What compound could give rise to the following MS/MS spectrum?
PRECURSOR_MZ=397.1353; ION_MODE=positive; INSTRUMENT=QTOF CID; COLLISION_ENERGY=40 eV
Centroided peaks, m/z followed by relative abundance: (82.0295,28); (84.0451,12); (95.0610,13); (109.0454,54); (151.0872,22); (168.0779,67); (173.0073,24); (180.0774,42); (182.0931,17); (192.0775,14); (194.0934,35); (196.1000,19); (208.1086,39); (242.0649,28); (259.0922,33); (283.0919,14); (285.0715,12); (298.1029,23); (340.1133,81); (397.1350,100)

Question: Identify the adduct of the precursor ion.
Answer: [M+H]+
Question: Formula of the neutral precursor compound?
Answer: C17H21FN4O4S
Question: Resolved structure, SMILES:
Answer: Cc1ccc(F)cc1S(=O)(=O)NC1CCN(c2cc(=O)n(C)c(=O)n2C)C1
